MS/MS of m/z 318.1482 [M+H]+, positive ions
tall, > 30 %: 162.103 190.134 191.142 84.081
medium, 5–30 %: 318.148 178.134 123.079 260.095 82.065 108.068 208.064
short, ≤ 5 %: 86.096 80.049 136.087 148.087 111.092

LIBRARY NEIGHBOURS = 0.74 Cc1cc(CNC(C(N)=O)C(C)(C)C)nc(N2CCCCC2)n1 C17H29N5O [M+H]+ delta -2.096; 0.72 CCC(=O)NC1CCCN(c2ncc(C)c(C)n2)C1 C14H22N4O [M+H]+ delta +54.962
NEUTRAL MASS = 317.1407
FORMULA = C16H20ClN5
FRAGMENTS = 191.142 C11H17N3+, 190.134 C11H16N3+, 178.134 C10H16N3+, 162.103 C9H12N3+, 123.079 C6H9N3+, 108.068 C6H8N2+, 84.081 C5H10N+, 82.065 C5H8N+
DIAGNOSTIC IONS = 84.081 = tetrahydropyridinium (piperidine type)
SMILES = Cc1cc(CNc2ccc(Cl)cn2)nc(N2CCCCC2)n1
INSTRUMENT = Orbitrap ID-X
COLLISION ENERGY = NCE 45
